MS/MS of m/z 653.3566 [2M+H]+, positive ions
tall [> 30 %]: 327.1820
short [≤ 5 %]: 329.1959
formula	C18H22N4O2
fragments	327.1820 C18H23N4O2+
instrument	Bruker timsTOF Pro 2
collision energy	20 eV
ccs	268.8
